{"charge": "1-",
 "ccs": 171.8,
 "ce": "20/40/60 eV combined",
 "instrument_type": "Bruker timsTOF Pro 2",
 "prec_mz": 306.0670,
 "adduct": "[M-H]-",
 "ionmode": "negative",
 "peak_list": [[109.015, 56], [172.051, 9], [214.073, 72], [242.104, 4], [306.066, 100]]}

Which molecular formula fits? C12H13N5O3S. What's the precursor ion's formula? C12H12N5O3S-. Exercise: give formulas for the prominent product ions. 242.104 C12H12N5O-, 214.073 C10H8N5O-, 172.051 C9H6N3O-, 109.015 C3HN4O-. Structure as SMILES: O=C(Nc1nnc[nH]1)c1cccc(N2CCCS2(=O)=O)c1. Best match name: 3-(1,1-dioxo-1lambda6,2-thiazolidin-2-yl)-N-(4H-1,2,4-triazol-3-yl)benzamide.
